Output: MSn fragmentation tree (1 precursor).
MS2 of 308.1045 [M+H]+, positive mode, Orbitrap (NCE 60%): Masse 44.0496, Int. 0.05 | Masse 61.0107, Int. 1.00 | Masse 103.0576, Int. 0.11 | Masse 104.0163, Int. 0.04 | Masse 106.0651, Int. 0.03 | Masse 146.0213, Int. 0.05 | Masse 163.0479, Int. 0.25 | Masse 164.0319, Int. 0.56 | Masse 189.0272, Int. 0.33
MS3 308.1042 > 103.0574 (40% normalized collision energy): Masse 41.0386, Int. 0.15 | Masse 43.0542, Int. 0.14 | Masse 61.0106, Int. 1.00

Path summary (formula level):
C12H17F3N3OS+ -(C7H6F3N3O)-> C5H11S+
Formula: C12H16F3N3OS
Smiles: CC(C)SCCNC(=O)Nc1cc(C(F)(F)F)ccn1
Name: 3-[2-(propan-2-ylsulfanyl)ethyl]-1-[4-(trifluoromethyl)pyridin-2-yl]urea
